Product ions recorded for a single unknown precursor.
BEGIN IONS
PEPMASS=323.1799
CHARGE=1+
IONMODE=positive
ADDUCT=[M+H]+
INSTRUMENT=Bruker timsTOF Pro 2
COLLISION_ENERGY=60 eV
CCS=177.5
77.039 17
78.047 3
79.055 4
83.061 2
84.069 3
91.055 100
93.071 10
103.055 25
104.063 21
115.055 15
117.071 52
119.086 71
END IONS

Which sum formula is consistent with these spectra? C17H26N2O2S. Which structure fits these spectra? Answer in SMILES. CCc1ccccc1CN1CCN(C2CCS(=O)(=O)C2)CC1.
